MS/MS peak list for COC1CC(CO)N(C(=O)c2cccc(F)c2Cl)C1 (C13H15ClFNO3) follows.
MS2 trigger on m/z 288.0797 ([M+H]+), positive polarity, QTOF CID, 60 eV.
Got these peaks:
74.0156=5 [C6H2+]  93.0137=4 [C6H2F+]  94.0214=3 [C6H3F+]  108.9844=33 [C6H2Cl+]  128.9908=100 [C6H3ClF+]  156.9908=44
